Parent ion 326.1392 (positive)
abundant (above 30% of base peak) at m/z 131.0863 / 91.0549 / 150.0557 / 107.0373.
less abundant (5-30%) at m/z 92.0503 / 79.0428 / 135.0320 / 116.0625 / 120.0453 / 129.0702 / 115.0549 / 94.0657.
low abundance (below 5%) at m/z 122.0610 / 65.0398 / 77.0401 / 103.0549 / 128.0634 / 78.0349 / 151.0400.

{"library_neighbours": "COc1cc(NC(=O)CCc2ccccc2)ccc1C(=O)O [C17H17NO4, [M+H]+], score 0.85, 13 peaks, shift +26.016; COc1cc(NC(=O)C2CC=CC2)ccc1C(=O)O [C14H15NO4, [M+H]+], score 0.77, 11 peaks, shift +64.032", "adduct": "[M+H]+", "candidate_formulas": "C19H19NO4 (+1.6 ppm), C9H18ClF2N9 (-6.9 ppm), C11H21ClF5N3 (-7.7 ppm), C8H20F4N5O2P (+8.8 ppm), C12H24NO7P (+8.9 ppm); 45 CHNOPSFCl formulas within 10 ppm", "formula": "C19H19NO4", "precursor_ion": "C19H20NO4+", "fragments": "150.0557 C8H8NO2+; 131.0863 C10H11+; 91.0549 C7H7+", "diagnostic_ions": "91.0549 = benzyl/tropylium", "smiles": "COc1cc(NC(=O)C2CCCc3ccccc32)ccc1C(=O)O", "name": "2-methoxy-4-(1,2,3,4-tetrahydronaphthalene-1-amido)benzoic acid", "instrument": "Bruker timsTOF Pro 2", "collision_energy": "60 eV", "ccs": "292.2"}
